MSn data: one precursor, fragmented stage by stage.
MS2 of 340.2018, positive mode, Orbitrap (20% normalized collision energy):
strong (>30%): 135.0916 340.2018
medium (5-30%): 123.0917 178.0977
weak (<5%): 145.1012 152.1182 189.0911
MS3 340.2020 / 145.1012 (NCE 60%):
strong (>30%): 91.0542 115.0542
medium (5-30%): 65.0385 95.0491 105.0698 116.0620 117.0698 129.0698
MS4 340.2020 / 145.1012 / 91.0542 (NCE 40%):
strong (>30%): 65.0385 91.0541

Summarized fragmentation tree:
C20H26N3O2+, minus C9H13N3O2 gives C11H13+, minus C4H6 gives C7H7+
- Ionization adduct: [M+H]+
- Based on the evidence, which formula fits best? C20H25N3O2
- SMILES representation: Cn1nc(C2CC2)cc1CNC(=O)C1CCCOC1c1ccccc1
